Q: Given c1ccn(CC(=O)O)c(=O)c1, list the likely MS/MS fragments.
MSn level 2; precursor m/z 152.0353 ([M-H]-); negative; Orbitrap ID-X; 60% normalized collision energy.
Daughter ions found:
80.026 <100>
81.034 <46>
92.014 <50>
